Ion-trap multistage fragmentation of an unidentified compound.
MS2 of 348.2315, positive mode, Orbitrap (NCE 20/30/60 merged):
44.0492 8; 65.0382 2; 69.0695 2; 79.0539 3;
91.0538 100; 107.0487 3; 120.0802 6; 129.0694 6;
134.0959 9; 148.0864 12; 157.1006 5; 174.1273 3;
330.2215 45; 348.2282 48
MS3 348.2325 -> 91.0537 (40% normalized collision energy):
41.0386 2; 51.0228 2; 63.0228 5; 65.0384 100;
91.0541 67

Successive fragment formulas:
C24H30NO+ -(C17H23NO)-> C7H7+
Precursor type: [M+H]+
Chemical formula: C24H29NO
Connectivity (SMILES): c1ccc(C(O)(CC#CCN(C)Cc2ccccc2)C2CCCC2)cc1
